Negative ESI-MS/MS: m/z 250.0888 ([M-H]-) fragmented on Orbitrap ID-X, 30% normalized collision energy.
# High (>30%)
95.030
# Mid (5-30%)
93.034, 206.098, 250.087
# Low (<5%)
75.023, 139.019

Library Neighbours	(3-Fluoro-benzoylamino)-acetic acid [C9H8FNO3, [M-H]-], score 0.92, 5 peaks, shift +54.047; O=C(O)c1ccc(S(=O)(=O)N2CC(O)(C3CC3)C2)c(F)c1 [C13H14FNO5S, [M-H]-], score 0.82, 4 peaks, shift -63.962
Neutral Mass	251.0958
Formula	C13H14FNO3
Smiles	C1C(C(=O)O)CCCN1C(=O)c1ccccc1F
